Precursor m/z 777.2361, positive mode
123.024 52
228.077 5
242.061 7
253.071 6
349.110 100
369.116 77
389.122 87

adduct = [2M+H]+
formula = C19H15F3N4O2
smiles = Cc1[nH]nc(C(F)F)c1NC(=O)c1cccc(NC(=O)c2ccc(F)cc2)c1
instrument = Bruker timsTOF Pro 2
collision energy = 20/40/60 eV combined
ccs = 285.3
